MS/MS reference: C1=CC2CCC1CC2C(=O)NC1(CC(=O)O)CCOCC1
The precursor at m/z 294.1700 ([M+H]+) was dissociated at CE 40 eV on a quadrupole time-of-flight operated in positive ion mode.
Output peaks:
Ion m/z & relative abundance (%) & Ion \\
77.0392 & 15 & C6H5+ \\
79.0548 & 100 & C6H7+ \\
107.0859 & 74 & C8H11+ \\
109.1014 & 7 & C8H13+ \\
113.0604 & 7 & C6H9O2+ \\
125.0603 & 5 & C7H9O2+ \\
135.0807 & 6 & C9H11O+ \\
152.1080 & 36 & C9H14NO+ \\
CCS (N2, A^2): 165.6
